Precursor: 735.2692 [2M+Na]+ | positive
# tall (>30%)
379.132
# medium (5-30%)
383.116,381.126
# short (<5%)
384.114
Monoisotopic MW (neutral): 356.1406. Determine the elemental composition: C16H24N2O5S. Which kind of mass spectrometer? Bruker timsTOF Pro 2. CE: 40 eV. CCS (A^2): 260.8.
